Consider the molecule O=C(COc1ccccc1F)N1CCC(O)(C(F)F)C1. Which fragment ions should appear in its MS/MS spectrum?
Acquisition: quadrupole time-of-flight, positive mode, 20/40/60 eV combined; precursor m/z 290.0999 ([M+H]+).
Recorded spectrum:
w (0-5%) at m/z 117.059 [C5H8FNO+],132.062 [C6H8F2N+].
m (5-30%) at m/z 85.052 [C4H7NO+],86.060 [C4H8NO+],95.029 [C6H4F+],97.045 [C6H6F+],120.062 [C5H8F2N+],125.040 [C7H6FO+],128.071 [C6H10NO2+],138.073 [C5H10F2NO+],150.073 [C6H10F2NO+],162.073 [C7H10F2NO+],164.052 [C6H8F2NO2+],178.068 [C7H10F2NO2+].
s (30-100%) at m/z 179.076 [C7H11F2NO2+],290.100 [C13H15F3NO3+].
